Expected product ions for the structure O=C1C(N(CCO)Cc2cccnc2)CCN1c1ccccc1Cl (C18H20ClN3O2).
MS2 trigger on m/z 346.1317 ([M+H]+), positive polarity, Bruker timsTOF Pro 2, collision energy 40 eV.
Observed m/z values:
strong (>30%): 92.050 [C6H6N+] 94.066 [C6H8N+] 140.027 [C7H7ClN+]
medium (5-30%): 80.050 [C5H6N+] 86.061 [C4H8NO+] 179.118 [C10H15N2O+] 207.070 [C11H12ClN2+] 231.069 [C13H12ClN2+]
Collision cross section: 178.9
